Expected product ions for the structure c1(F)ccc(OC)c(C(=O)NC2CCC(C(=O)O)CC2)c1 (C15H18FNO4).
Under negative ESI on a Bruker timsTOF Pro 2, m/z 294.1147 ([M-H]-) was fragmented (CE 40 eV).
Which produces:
294.1164:3 262.0928:3 218.1010:6 218.0950:3 169.0760:3 168.0668:34 125.0621:8 124.0767:18 111.0254:43 95.0308:100 91.0188:3
Ion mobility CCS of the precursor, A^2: 178.0
